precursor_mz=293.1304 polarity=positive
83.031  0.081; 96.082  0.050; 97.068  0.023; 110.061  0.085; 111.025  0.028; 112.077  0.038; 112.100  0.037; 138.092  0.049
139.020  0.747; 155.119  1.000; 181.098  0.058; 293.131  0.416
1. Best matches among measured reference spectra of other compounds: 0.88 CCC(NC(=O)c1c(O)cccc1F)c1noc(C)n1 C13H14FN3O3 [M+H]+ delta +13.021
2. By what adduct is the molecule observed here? [M+H]+
3. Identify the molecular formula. C15H17FN2O3
4. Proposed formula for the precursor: C15H18FN2O3+
5. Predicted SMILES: O=C(NCCCc1c(C)noc1C)c1c(O)cccc1F
6. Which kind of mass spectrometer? Bruker timsTOF Pro 2
7. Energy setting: stepped 20/40/60 eV
8. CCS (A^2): 159.4
